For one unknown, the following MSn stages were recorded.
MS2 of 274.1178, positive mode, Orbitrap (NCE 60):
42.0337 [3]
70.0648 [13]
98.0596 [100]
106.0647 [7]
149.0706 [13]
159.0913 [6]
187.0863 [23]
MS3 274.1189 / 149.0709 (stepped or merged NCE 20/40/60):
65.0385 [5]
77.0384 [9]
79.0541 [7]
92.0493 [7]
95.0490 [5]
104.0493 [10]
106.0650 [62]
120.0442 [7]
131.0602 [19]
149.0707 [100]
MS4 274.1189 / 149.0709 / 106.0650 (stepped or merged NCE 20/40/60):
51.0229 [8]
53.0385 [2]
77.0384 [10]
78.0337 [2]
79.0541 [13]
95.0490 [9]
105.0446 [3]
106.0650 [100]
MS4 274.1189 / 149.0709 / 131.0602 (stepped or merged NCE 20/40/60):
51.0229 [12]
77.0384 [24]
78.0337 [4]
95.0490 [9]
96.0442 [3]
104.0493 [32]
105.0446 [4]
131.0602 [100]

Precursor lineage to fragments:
C14H16N3O3+, minus C6H7NO2 gives C8H9N2O+, minus CHNO gives C7H8N+
C14H16N3O3+, minus C6H7NO2 gives C8H9N2O+, minus H2O gives C8H7N2+
So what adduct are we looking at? [M+H]+
Chemical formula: C14H15N3O3
Can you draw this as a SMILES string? CN1C(=O)CCC(N2Cc3c(N)cccc3C2=O)C1=O
